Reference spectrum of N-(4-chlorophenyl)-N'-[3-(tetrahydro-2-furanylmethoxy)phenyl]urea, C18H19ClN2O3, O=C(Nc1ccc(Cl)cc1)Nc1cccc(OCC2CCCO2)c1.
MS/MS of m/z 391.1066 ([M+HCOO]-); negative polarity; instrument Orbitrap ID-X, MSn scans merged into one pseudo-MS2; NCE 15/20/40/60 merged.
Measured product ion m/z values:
| 107.037 | 30 |
| 108.045 | 3 | = C6H6NO-
| 126.011 | 98 | = C6H5ClN-
| 192.102 | 36 | = C11H14NO2-
| 345.101 | 100 | = C18H18ClN2O3-
